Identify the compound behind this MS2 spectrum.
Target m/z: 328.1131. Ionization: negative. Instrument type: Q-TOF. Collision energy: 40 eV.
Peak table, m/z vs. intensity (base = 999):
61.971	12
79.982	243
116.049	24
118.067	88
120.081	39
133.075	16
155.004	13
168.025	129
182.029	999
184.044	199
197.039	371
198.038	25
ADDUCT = [M-H]-
FORMULA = C17H19N3O2S
SMILES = CC(c1cccc(S(N)(=O)=O)c1)N(C)Cc1ccc(C#N)cc1
